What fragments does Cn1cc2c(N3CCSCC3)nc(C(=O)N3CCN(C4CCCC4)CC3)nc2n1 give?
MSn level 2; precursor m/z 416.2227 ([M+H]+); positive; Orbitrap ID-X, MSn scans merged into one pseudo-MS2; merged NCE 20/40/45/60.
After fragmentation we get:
strong (>30%): 252.091 305.118 [C13H17N6OS+] 416.222 [C20H30N7OS+]
medium (5-30%): 149.046 224.060 234.081 [C10H12N5S+] 261.092 [C11H13N6S+] 330.149 [C15H20N7S+] 348.160 [C15H22N7OS+] 398.212 [C20H28N7S+]
weak (<5%): 154.007 301.123 [C14H17N6S+]
